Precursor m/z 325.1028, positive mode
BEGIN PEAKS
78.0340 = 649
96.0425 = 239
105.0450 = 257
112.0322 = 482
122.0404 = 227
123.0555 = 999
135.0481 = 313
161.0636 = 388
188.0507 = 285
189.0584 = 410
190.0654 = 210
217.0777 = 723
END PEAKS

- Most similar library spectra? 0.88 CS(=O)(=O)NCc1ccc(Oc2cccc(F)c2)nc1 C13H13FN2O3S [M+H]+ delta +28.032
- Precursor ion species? [M+H]+
- Give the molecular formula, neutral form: C15H17FN2O3S
- Peak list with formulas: 217.0777 C12H10FN2O+; 123.0555 C6H7N2O+; 78.0340 C5H4N+
- Molecule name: N-{[6-(3-fluorophenoxy)pyridin-3-yl]methyl}propane-1-sulfonamide
- Enter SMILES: CCCS(=O)(=O)NCc1ccc(Oc2cccc(F)c2)nc1
- Which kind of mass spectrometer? Bruker timsTOF Pro 2
- Collision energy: 60 eV
- Collision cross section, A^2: 178.6
